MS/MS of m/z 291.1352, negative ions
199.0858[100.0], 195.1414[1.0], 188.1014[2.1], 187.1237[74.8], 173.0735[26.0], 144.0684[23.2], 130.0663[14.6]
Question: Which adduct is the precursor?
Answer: [M-H]-
Question: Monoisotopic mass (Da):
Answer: 292.1423
Question: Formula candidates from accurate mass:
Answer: C15H20N2O4 (+0.6 ppm), C13H22F2N2OS (+1.3 ppm), C10H21ClN6O2 (+3.5 ppm), C8H17FN8O3 (+5.9 ppm), C13H17FN6O (-7.9 ppm); 23 CHNOPSFCl formulas within 10 ppm
Question: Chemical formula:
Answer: C15H20N2O4
Question: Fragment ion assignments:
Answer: 199.0858 C12H11N2O-, 187.1237 C12H15N2-, 173.0735 C10H9N2O-
Question: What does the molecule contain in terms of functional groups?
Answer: carboxylic acid, amide, methoxy, pyridine, pyrrolidine
Question: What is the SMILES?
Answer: CCc1cccnc1C(=O)N1CCCC1(COC)C(=O)O
Question: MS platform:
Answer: Bruker timsTOF Pro 2
Question: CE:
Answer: 40 eV
Question: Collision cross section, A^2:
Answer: 242.6
